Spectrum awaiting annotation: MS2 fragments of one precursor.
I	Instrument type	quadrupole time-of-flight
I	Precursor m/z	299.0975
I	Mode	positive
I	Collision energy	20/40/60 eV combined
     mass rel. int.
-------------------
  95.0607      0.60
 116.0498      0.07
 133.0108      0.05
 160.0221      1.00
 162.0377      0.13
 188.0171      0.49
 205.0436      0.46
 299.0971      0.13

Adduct [M+H]+ -> M = 299.0975 - 1.0073 = 298.0902 Da
Mass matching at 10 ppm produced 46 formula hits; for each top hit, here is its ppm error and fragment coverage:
C12H15FN4O2S +0.8 ppm, 100%
C13H19N2O2PS -0.9 ppm, 100%
C7H16ClFN8S +3.7 ppm, 100%
C15H14N4OS +4.7 ppm, 100%
Rather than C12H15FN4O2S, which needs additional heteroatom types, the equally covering C15H14N4OS is selected (+4.7 ppm, RDBE 11).
Proposed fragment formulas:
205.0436 C10H9N2OS+, loss of C5H6N2
188.0171 C10H6NOS+, loss of C5H9N3
162.0377 C9H8NS+, loss of C6H7N3O
160.0221 C9H6NS+, loss of C6H9N3O
95.0607 C5H7N2+, loss of C10H8N2OS
Fragment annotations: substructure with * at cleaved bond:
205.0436 *NC(=O)c1cnc(-c2ccccc2)s1
188.0171 *C(=O)c1cnc(-c2ccccc2)s1
162.0377 *c1cnc(-c2ccccc2)s1
160.0221 *c1cnc(-c2ccccc2)s1
Answer: N-[(3-methyl-1H-pyrazol-5-yl)methyl]-2-phenyl-1,3-thiazole-5-carboxamide; C15H14N4OS; Cc1cc(CNC(=O)c2cnc(-c3ccccc3)s2)[nH]n1
